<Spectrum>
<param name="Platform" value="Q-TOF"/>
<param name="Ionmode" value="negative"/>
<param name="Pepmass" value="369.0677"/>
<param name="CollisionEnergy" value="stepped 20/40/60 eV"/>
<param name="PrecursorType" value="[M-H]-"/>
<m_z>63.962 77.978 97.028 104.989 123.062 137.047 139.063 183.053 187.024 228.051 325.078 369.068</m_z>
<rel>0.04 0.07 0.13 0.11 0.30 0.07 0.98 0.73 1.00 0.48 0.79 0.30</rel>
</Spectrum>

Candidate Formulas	C14H15FN4O5S (+0.7 ppm), C16H12FN6O2P (+1.7 ppm), C15H16F2N4OS2 (+4.4 ppm), C15H24Cl2O4S (-6.1 ppm), C15H14N8S2 (-8.9 ppm); 163 CHNOPSFCl formulas within 10 ppm
Formula	C14H15FN4O5S
Fragments	325.078 C13H14FN4O3S-; 228.051 C10H11FNO2S-; 187.024 C8H8FO2S-; 183.053 C6H7N4O3-; 139.063 C5H7N4O-
Smiles	Cc1ccc(CS(=O)(=O)N2Cc3n[nH]c(=O)n3CC2C(=O)O)cc1F
